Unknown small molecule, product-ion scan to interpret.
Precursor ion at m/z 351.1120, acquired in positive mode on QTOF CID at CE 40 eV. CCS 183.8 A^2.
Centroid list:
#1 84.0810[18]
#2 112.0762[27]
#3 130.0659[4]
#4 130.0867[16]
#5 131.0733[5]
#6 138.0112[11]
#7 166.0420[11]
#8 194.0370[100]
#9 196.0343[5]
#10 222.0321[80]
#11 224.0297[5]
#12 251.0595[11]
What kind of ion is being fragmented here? [M+H]+
Molecular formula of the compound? C17H19ClN2O4
What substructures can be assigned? carboxylic acid; amide; lactam; benzene ring; piperidine; aryl chloride
Which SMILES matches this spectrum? O=C(O)C1CCN(C(=O)C2CCN(c3ccc(Cl)cc3)C2=O)CC1
